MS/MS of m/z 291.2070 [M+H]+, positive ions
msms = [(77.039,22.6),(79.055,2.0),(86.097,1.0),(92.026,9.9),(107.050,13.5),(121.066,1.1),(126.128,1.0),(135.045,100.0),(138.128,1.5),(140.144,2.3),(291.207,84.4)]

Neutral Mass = 290.1994
Candidate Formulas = C17H26N2O2 (+1.0 ppm), C14H27FN2O3 (-2.9 ppm), C12H27ClN6 (+4.0 ppm), C15H31O3P (-4.7 ppm); 8 CHNOPSFCl formulas within 10 ppm
Formula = C17H26N2O2
Precursor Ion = C17H27N2O2+
Smiles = COc1ccc(C(=O)NCC2CCCN(C(C)C)C2)cc1
Name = 4-methoxy-N-{[1-(propan-2-yl)piperidin-3-yl]methyl}benzamide
Instrument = Bruker timsTOF Pro 2
Collision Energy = 20/40/60 eV combined
Ccs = 170.8
